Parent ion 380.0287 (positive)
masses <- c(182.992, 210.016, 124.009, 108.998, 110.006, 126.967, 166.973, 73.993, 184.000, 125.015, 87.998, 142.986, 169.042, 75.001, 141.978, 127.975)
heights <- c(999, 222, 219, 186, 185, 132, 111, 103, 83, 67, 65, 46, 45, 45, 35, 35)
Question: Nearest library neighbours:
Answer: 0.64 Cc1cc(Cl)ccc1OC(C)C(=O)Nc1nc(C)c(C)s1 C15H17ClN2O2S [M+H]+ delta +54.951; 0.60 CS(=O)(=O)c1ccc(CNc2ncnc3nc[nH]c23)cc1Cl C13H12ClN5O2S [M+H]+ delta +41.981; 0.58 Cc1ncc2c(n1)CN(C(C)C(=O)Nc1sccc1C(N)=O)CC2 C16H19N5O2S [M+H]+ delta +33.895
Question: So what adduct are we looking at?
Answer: [M+H]+
Question: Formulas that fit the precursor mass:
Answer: C16H14ClN3O2S2 (-0.5 ppm), C11H11FN3O9P (-0.7 ppm), C11H3F2N9O5 (-2.9 ppm), C17H9N5O2S2 (+4.4 ppm); 93 CHNOPSFCl formulas within 5 ppm
Question: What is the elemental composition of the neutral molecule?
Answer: C16H14ClN3O2S2
Question: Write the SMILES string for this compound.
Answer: Cc1cc(Cl)ccc1OC(C)C(=O)Nc1nnc(-c2cccs2)s1
Question: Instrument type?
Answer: Orbitrap ID-X
Question: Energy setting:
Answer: NCE 60%
